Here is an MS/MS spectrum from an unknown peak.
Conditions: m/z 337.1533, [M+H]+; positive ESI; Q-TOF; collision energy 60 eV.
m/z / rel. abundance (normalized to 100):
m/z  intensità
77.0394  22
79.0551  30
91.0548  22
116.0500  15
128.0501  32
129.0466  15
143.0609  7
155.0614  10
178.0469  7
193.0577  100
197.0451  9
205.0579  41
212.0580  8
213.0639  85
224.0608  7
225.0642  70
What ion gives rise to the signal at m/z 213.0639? C10H8F3N2+. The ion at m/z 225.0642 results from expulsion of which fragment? C7H12O. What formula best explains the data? C18H19F3N2O. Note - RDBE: 9. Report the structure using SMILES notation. OCC12CCC(CC1)N(c1cc(C(F)(F)F)nc3ccccc13)C2.
